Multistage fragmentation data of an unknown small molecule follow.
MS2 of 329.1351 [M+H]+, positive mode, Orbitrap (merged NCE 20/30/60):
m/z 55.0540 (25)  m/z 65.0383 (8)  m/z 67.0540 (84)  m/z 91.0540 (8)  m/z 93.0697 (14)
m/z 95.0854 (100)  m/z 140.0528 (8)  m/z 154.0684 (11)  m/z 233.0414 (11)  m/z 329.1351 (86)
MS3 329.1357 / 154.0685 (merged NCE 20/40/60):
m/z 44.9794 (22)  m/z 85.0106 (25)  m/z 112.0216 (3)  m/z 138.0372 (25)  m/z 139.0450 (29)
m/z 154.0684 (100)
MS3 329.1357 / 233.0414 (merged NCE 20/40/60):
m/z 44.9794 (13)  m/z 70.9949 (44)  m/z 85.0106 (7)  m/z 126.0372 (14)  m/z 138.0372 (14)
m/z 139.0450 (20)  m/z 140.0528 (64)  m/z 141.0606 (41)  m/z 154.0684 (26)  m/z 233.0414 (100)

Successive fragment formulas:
C15H25N2O2S2+, minus C7H13NO2S gives C8H12NS+
C15H25N2O2S2+, minus C7H12 gives C8H13N2O2S2+
1. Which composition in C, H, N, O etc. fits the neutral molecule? C15H24N2O2S2
2. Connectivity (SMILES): C1(CS(=O)(=O)NCCc2csc(C(C)C)n2)CC2(CC2)C1
